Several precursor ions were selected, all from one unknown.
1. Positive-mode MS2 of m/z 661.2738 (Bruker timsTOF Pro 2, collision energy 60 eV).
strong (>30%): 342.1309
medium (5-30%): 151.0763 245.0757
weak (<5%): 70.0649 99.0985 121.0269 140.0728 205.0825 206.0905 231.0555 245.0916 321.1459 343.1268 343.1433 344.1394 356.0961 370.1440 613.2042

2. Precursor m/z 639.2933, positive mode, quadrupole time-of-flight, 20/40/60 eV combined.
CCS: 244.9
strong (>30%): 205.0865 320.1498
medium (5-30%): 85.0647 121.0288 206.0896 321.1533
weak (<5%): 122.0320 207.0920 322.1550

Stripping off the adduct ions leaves 319.1423 from 661.2738 as [2M+Na]+, 319.1430 from 639.2933 as [2M+H]+.
Q: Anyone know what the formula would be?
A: C17H21NO5
Q: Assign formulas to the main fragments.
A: from the [2M+H]+ precursor, 320.1498 C17H22NO5+, 205.0865 C12H13O3+, 121.0288 C7H5O2+, 85.0647 C5H9O+
Q: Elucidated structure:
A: O=C(O)C1CCCN1C(=O)c1ccc(OCC2CCCO2)cc1
